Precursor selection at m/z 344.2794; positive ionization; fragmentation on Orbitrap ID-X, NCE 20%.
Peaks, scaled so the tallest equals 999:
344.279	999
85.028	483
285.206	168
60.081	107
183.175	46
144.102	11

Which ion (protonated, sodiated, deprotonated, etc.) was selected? [M]+. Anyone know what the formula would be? C19H38NO4+. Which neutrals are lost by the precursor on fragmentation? C3H9N (trimethylamine) to 285.206. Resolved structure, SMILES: C(=O)(CCCCCCCCCCC)OC(CC(=O)O)C[N+](C)(C)C. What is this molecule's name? Lauroylcarnitine. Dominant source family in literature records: Hominidae.
